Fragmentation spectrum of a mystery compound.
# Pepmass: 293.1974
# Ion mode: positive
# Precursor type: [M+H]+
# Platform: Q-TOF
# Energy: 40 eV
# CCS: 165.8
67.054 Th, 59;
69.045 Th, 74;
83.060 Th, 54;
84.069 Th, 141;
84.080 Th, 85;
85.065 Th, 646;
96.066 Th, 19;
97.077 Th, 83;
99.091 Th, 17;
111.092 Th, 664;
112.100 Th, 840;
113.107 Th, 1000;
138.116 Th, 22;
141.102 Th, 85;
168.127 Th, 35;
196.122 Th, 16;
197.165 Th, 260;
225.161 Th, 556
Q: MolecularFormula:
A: C15H24N4O2
Q: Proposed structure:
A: CCN1CCN(C(=O)C2CCCCO2)CC1c1ncc[nH]1
